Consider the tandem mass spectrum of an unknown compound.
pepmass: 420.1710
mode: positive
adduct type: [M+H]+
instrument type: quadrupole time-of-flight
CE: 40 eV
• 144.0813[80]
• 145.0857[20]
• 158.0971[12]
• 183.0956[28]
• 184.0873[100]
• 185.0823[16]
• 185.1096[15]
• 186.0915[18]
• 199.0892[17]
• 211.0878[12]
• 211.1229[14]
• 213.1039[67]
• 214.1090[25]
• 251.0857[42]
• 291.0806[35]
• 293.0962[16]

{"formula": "C19H25N5O4S", "groups": "amide; sulfonamide; benzene ring; morpholine", "smiles": "C1CN(C(=O)c2nnn(-c3cccc4c3CCN(S(C)(=O)=O)C4)c2C)C(C)CO1"}
